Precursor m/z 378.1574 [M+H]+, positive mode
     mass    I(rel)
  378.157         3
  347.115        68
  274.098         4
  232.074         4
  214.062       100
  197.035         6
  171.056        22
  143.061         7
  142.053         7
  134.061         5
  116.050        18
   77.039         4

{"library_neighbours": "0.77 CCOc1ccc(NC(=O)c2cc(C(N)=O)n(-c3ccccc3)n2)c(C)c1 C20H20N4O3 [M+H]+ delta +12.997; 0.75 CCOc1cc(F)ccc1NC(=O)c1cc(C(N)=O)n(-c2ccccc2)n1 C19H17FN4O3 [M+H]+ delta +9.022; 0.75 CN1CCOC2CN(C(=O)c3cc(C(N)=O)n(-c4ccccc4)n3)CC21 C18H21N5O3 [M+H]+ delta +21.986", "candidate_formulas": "C10H26ClFN7O3P (-1.6 ppm), C20H19N5O3 (+3.5 ppm), C15H25FN3O5P (-3.9 ppm); 93 CHNOPSFCl formulas within 10 ppm", "formula": "C20H19N5O3", "neutral_losses": "CH5N (methylamine) to 347.115", "rdbe": "14", "smiles": "CNC(=O)c1ccc(C)c(NC(=O)c2cc(C(N)=O)n(-c3ccccc3)n2)c1", "instrument": "Bruker timsTOF Pro 2", "collision_energy": "20/40/60 eV combined", "ccs": "202.4"}
